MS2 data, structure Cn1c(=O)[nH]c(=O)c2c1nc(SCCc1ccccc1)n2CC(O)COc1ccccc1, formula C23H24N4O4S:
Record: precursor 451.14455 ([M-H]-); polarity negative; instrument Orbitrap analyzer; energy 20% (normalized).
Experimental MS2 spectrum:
> 30 %: 313.09324 357.10157 451.14394 | 5–30 %: 93.03394 197.01288 252.03113 253.03911 301.07571 346.07326 347.08084 | ≤ 5 %: 179.01988 304.07425
